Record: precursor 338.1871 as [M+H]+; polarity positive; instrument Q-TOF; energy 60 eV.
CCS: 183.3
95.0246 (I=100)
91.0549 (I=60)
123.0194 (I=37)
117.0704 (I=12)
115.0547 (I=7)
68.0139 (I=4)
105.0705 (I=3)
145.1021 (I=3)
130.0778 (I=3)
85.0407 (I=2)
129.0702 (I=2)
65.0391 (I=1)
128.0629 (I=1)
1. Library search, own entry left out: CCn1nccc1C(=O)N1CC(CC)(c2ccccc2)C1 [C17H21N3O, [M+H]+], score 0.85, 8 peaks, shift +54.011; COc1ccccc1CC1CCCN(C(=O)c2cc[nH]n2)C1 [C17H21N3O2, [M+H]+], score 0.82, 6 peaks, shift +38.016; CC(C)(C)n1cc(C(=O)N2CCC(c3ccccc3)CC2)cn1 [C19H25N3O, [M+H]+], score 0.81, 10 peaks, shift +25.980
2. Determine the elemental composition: C20H23N3O2
3. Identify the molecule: 2-(2-benzylpyrrolidine-1-carbonyl)-5-(cyclopropylmethoxy)pyrazine
4. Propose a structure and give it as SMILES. O=C(c1cnc(OCC2CC2)cn1)N1CCCC1Cc1ccccc1
